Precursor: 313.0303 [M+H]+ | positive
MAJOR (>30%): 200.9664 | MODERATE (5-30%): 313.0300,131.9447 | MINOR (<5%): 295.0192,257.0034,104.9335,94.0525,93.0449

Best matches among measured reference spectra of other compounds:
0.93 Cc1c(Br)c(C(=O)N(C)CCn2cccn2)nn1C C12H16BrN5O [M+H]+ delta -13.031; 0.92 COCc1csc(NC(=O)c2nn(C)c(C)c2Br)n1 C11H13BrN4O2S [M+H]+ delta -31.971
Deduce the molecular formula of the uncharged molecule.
C11H13BrN4O2
Elemental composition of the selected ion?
C11H14BrN4O2+
Putative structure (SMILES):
c1(NC(=O)c2nn(C)c(C)c2Br)ncc(CC)o1
Instrument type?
Bruker timsTOF Pro 2
Energy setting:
20/40/60 eV combined
